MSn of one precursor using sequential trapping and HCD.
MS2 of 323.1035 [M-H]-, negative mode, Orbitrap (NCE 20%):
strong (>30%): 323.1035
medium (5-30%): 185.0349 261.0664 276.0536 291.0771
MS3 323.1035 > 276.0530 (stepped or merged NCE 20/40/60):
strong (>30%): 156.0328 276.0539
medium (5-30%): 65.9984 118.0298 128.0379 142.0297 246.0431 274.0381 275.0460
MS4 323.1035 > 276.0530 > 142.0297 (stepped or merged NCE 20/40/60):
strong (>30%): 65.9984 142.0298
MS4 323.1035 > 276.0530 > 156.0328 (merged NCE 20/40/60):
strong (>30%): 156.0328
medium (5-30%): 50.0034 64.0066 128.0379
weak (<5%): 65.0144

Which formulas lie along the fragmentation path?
C18H15N2O4- -(C2H7O)-> C16H8N2O3- -(C7H4NO2)-> C9H4NO-
C18H15N2O4- -(C2H7O)-> C16H8N2O3- -(C7H4O2)-> C9H4N2O-
From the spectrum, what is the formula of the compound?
C18H16N2O4
Structure, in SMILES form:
COC(=O)c1ncn(-c2ccc(OC)cc2)c1-c1ccccc1O
